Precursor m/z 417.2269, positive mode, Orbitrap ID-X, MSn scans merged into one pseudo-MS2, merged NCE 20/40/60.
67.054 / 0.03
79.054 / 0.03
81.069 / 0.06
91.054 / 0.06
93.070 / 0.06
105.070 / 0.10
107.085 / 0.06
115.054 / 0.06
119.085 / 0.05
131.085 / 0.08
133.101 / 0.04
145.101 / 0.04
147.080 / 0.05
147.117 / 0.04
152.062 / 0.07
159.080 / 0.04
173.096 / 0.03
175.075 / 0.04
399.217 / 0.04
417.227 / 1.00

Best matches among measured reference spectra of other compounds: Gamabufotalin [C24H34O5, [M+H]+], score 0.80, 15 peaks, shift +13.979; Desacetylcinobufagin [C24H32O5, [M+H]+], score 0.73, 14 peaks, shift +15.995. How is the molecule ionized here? [M+H]+. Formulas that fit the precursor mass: C24H32O6 (-0.6 ppm), C18H33FN6S2 (+1.0 ppm), C21H33FO7 (-3.4 ppm), C13H34ClN8O3P (+3.9 ppm); 46 CHNOPSFCl formulas within 5 ppm. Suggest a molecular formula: C24H32O6. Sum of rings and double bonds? 9. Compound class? Lipids and lipid-like molecules / Steroids and steroid derivatives. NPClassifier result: Terpenoids / Steroids / Bufadienolides. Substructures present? ketone; alcohol; steroid-type tetracycle. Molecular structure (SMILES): CC12CCC(O)CC1CCC1C2C(=O)C(O)C2(C)C(c3ccc(=O)oc3)CCC12O. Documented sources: Bufo gargarizans, Bufo bufo.
